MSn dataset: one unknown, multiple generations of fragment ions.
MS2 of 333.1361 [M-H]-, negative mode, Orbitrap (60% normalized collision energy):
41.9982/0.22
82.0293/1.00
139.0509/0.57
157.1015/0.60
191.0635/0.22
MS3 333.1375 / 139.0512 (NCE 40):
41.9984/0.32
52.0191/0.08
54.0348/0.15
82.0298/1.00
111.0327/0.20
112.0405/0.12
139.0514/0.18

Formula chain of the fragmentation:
C18H22ClN2O2-, minus C12H15Cl gives C6H7N2O2-
1. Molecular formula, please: C18H23ClN2O2
2. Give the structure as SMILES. N1C(=O)CCC1C(=O)NCC1(c2ccc(Cl)cc2)CCCCC1
